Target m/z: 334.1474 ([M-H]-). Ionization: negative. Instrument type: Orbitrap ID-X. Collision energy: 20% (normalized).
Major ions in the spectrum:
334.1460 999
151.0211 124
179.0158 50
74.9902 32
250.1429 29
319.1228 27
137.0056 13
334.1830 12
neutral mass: 335.1555
formula: C18H25NO3S
name: 4-acetyl-1-(2-ethylhexyl)-3-hydroxy-5-(2-thienyl)-1,5-dihydro-2H-pyrrol-2-one
smiles: CCCCC(CC)CN1C(=O)C(O)=C(C(C)=O)C1c1cccs1
